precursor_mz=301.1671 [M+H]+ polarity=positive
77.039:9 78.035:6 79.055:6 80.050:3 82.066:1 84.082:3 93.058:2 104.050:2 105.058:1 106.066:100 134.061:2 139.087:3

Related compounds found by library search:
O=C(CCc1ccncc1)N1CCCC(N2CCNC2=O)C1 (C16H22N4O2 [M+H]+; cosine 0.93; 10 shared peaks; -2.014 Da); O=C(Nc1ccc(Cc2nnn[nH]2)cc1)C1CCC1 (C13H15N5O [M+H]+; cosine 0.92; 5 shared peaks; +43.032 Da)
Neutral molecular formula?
C16H20N4O2
Functional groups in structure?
amide, pyridine, piperidine
Enter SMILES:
Cc1noc(C2CCCN(C(=O)CCc3ccncc3)C2)n1
Exam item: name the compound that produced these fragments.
1-[3-(3-methyl-1,2,4-oxadiazol-5-yl)piperidin-1-yl]-3-(pyridin-4-yl)propan-1-one
Instrument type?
Bruker timsTOF Pro 2
Collision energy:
60 eV
Collision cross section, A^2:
167.8
